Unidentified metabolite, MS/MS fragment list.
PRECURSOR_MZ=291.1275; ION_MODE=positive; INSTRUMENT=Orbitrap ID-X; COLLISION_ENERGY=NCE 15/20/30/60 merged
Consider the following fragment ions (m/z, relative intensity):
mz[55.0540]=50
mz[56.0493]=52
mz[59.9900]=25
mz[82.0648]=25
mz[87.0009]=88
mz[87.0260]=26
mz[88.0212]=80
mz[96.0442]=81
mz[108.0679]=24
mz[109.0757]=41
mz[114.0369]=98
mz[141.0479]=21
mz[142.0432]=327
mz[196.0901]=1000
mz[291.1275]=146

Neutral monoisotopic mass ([M+H]+): 291.1275 - 1.0073 = 290.1202 Da
Candidates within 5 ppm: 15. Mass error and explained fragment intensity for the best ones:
C14H18N4OS +0.3 ppm, 100%
C13H20ClFN2O2 +1.7 ppm, 84%
C12H20FN2O3P +2.3 ppm, 88%
C11H19FN4O2S -3.6 ppm, 100%
C11H16F2N4O3 +4.1 ppm, 83%
Rather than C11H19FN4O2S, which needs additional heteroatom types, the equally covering C14H18N4OS is selected (+0.3 ppm, RDBE 8).
Peak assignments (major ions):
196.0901 C9H14N3S+, loss of C5H5NO
142.0432 C5H8N3S+, loss of C9H11NO
96.0442 C5H6NO+, loss of C9H13N3S
87.0009 C2H3N2S+, loss of C12H16N2O
56.0493 C3H6N+, loss of C11H13N3OS
55.0540 C4H7+, loss of C10H12N4OS
Assigned: 2-{[1-(3-ethyl-1,2,4-thiadiazol-5-yl)piperidin-4-yl]oxy}pyridine / C14H18N4OS / CCc1nsc(N2CCC(Oc3ccccn3)CC2)n1
